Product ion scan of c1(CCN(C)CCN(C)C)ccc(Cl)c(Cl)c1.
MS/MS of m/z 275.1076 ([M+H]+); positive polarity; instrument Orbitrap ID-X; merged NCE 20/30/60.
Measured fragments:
+ ≤ 5 %: [42.0338; 70.0649; 138.0229]
++ 5–30 %: [44.0494; 102.0461; 275.1081]
+++ > 30 %: [72.0806; 137.0151; 172.9921; 230.0501]
